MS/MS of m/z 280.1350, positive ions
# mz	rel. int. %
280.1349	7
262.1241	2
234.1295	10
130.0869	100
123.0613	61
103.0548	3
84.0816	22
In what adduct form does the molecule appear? [M+H]+. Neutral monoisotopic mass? 279.1271. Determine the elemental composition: C15H18FNO3. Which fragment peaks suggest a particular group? 84.0816 = tetrahydropyridinium (piperidine type). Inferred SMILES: CC(C(=O)N1CCCCC1C(=O)O)c1ccccc1F. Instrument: Bruker timsTOF Pro 2. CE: 20 eV. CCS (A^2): 158.2.
